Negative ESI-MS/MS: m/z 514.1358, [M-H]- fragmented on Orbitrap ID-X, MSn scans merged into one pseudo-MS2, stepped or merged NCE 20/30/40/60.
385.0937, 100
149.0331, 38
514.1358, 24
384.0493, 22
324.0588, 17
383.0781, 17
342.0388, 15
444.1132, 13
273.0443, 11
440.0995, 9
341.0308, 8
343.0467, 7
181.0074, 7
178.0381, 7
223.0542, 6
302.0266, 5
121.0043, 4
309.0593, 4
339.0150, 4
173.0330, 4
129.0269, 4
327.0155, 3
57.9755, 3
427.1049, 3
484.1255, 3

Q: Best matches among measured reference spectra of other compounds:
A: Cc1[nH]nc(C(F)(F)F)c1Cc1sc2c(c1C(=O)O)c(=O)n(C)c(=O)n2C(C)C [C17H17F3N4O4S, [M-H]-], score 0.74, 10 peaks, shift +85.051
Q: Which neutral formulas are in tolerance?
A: C21H36Cl2NO5PS (+0.4 ppm), C18H27F6NO7S (+3.6 ppm), C21H24F3N5O5S (-3.8 ppm); 231 CHNOPSFCl formulas within 5 ppm
Q: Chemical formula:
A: C21H24F3N5O5S
Q: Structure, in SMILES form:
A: Cc1[nH]nc(C(F)(F)F)c1Cc1sc2c(c1C(=O)N1CC(C)(O)CO1)c(=O)n(C)c(=O)n2C(C)C
